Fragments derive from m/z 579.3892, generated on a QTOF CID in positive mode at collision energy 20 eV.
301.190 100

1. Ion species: [2M+Na]+
2. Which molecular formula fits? C16H26N2O2
3. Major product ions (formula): 301.190 C16H26N2NaO2+
